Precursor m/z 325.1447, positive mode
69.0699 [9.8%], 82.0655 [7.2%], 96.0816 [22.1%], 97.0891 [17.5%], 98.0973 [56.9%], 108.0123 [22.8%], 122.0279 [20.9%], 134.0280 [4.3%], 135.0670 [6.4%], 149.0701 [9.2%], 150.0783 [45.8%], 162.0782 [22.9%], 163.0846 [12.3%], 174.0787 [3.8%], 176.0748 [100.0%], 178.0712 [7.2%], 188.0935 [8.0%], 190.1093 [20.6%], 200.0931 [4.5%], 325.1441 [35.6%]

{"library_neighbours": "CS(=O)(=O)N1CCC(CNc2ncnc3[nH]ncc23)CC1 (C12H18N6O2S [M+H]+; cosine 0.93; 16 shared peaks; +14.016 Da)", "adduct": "[M+H]+", "neutral_mass": "324.1368", "formula": "C13H20N6O2S", "fragments": "176.0748 C7H14NO2S+; 162.0782 C7H8N5+; 150.0783 C6H8N5+; 108.0123 C2H6NO2S+; 98.0973 C6H12N+", "smiles": "Cn1ncc2c(NCC3CCN(S(C)(=O)=O)CC3)ncnc21", "instrument": "Bruker timsTOF Pro 2", "collision_energy": "40 eV", "ccs": "169.5"}
